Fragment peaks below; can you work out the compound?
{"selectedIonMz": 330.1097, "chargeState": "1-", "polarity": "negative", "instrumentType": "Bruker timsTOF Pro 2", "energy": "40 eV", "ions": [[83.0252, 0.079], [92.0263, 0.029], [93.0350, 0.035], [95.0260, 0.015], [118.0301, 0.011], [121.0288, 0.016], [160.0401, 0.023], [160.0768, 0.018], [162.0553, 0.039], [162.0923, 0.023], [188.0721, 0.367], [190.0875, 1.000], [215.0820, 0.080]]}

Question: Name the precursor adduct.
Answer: [M-H]-
Question: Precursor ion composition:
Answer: C16H16N3O5-
Question: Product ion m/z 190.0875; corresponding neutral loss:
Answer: C5H4N2O3
Question: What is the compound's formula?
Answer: C16H17N3O5
Question: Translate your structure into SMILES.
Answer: Cc1nc(COc2cccc(C(=O)N3CCCC3C(=O)O)c2)no1
